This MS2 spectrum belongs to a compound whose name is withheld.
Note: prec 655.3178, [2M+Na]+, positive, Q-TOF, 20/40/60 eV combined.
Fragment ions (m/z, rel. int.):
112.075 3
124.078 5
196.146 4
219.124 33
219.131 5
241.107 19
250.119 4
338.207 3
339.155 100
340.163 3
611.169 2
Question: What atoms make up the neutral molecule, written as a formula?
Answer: C15H20N6O2
Question: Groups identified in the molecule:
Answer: amide, tertiary amine, piperidine, pyrimidine
Question: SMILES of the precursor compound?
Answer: CCc1noc(CN2CCC(C(=O)Nc3ncccn3)CC2)n1
